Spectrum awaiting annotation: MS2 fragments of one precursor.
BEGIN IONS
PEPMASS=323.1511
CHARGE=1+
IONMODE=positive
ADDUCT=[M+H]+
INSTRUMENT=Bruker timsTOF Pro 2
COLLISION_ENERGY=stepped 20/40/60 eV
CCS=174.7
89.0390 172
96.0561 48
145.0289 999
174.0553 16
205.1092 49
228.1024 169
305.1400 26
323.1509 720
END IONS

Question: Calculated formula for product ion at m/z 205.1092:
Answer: C10H13N4O+
Question: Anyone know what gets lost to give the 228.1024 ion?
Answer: C4H5N3
Question: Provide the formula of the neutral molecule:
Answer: C18H18N4O2
Question: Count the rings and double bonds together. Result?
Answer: 12
Question: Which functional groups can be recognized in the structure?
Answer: amide, aniline nitrogen, benzene ring, piperidine, furan
Question: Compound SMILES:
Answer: O=C(c1cc2ccccc2o1)N1CCC(Nc2cccnn2)CC1
Question: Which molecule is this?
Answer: N-[1-(1-benzofuran-2-carbonyl)piperidin-4-yl]pyridazin-3-amine
